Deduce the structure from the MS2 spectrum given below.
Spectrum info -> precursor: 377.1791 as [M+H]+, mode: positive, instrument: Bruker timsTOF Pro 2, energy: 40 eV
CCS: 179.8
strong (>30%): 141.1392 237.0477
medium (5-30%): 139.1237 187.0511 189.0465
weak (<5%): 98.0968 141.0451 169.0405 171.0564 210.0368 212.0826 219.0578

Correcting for [M+H]+, the parent compound comes out at 377.1791 - 1.0073 = 376.1718 Da.
Taking C19H22F2N4O2 from the 89 candidates at 10 ppm (+2.0 ppm error, RDBE 10).
Proposed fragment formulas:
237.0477 C11H7F2N2O2+, loss of C8H16N2
219.0578 C11H8FN2O2+, loss of C8H15FN2
187.0511 C10H7N2O2+, loss of C9H16F2N2
141.1392 C8H17N2+, loss of C11H6F2N2O2
139.1237 C8H15N2+, loss of C11H8F2N2O2
98.0968 C6H12N+, loss of C13H11F2N3O2
Answer: C19H22F2N4O2, O=C(c1c[nH]nc1-c1cccc(OC(F)F)c1)N1CCN2CCCCC2C1
